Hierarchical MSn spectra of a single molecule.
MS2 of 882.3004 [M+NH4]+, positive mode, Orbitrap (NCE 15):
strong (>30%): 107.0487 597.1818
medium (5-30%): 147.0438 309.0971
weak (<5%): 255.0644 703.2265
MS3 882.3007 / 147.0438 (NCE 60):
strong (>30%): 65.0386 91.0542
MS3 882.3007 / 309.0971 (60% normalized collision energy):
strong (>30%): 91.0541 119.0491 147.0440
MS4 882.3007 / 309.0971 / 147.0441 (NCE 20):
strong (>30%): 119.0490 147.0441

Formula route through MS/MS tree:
C40H52NO21+, minus C31H45NO19 gives C9H7O2+
Identify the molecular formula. C40H48O21
Structure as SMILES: c1(C=CC(=O)OC2C3OC(COC(=O)CC(C(=O)O)OC(=O)CC(CC(C)C)(C(=O)OCc4ccc(OC5OC(CO)C(O)C(O)C5O)cc4)O3)C(O)C2O)ccc(O)cc1
